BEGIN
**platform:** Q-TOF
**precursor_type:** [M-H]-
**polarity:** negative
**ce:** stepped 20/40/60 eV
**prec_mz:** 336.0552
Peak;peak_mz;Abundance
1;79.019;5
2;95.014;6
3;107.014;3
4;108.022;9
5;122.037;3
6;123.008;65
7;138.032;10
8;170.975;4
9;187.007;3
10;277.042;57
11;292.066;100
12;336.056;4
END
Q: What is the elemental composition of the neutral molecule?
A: C15H15NO6S
Q: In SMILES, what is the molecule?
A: COc1ccc(O)c(S(=O)(=O)Nc2cccc(CC(=O)O)c2)c1
